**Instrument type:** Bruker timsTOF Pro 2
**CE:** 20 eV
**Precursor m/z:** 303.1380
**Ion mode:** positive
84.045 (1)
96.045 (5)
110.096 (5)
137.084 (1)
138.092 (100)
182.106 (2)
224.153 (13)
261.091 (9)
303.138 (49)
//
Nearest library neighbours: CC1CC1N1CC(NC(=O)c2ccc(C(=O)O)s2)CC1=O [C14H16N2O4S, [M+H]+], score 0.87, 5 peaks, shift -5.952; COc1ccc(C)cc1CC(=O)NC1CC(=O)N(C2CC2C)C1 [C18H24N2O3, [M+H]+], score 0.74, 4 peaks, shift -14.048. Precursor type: [M+H]+. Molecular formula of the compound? C13H22N2O4S. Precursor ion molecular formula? C13H23N2O4S+. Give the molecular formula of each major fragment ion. 261.091 C10H17N2O4S+, 224.153 C12H20N2O2+, 138.092 C8H12NO+, 110.096 C7H12N+, 96.045 C5H6NO+. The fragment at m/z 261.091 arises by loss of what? C3H6. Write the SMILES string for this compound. O=S(C)(=O)C(C)(C)C(=O)NC1CC(=O)N(C2CC2C)C1.
